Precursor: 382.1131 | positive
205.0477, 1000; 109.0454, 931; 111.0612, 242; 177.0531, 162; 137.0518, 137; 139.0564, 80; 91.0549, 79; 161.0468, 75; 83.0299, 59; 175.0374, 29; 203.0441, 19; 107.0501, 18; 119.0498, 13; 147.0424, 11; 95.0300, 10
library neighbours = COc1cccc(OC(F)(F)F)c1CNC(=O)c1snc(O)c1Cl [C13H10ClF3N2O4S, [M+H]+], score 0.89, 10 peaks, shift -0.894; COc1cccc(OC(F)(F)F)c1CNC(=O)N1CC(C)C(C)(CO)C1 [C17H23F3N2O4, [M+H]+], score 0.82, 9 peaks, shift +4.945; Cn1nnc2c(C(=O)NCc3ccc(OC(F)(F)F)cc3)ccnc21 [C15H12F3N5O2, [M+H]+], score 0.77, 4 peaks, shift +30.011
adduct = [M+H]+
candidate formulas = C12H16N9O4P (-1.2 ppm), C16H14F3N5O3 (+2.5 ppm), C18H21ClFN3OS (-5.2 ppm); 134 CHNOPSFCl formulas within 10 ppm
formula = C16H14F3N5O3
groups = amide; methoxy; benzene ring; pyridine; trifluoromethyl
smiles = COc1cccc(OC(F)(F)F)c1CNC(=O)c1ccnc2c1nnn2C
instrument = Bruker timsTOF Pro 2
collision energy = 40 eV
ccs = 180.8
